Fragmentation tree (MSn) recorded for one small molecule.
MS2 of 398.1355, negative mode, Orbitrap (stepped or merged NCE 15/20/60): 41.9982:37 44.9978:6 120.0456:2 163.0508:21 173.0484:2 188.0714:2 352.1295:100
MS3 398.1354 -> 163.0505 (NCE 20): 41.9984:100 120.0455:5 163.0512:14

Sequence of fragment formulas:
C20H20N3O6- -(C12H13NO4)-> C8H7N2O2-
{"adduct": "[M+HCOO]-", "formula": "C19H19N3O4", "smiles": "COc1cccc(N2CC(NC(=O)c3cccc(C(N)=O)c3)CC2=O)c1"}
